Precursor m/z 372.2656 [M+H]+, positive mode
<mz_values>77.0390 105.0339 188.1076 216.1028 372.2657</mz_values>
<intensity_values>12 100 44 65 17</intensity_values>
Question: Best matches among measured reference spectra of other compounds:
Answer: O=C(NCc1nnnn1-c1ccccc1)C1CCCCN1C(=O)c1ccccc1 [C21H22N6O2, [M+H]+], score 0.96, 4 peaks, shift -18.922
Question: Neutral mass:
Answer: 371.2573
Question: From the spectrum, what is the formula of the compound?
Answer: C22H33N3O2
Question: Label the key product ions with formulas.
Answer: 216.1028 C13H14NO2+, 188.1076 C12H14NO+, 105.0339 C7H5O+, 77.0390 C6H5+
Question: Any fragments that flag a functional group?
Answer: 105.0339 = benzoyl; 77.0390 = phenyl
Question: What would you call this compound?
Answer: {2-[1-(1-benzoylpiperidine-2-carbonyl)piperidin-4-yl]ethyl}dimethylamine
Question: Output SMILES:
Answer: CN(C)CCC1CCN(C(=O)C2CCCCN2C(=O)c2ccccc2)CC1
Question: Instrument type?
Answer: Bruker timsTOF Pro 2
Question: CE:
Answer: 20/40/60 eV combined
Question: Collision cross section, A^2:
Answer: 186.2
